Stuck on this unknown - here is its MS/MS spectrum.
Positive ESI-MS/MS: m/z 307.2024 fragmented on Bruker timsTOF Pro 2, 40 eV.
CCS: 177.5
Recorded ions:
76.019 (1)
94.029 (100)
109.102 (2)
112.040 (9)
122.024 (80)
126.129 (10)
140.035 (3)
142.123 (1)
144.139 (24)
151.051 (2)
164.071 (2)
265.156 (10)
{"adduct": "[M+H]+", "formula": "C17H26N2O3", "rdbe": "6", "groups": "amide; alcohol; pyridine", "smiles": "CC(C)Oc1ccc(C(=O)N2CCCC(CCO)CC2)nc1"}
